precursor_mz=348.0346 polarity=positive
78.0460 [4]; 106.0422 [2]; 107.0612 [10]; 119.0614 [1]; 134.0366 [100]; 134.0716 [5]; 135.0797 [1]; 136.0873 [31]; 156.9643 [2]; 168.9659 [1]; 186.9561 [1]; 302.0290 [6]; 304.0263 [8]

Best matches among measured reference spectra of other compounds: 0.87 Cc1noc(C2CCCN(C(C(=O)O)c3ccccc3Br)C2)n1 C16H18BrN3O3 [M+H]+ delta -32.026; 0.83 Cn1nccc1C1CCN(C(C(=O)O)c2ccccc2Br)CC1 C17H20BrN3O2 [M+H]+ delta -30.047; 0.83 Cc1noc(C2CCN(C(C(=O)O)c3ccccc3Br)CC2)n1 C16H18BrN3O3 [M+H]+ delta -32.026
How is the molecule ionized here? [M+H]+
Monoisotopic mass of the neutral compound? 347.0269
Proposed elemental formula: C15H14BrN3O2
Determine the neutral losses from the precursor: CH2O2 (formic acid (or H2O + CO)) to 302.0290
2D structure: O=C(O)C(c1cccc(Br)c1)N1CCc2nccnc2C1
MS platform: Bruker timsTOF Pro 2
CE: 40 eV
Collision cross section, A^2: 171.5
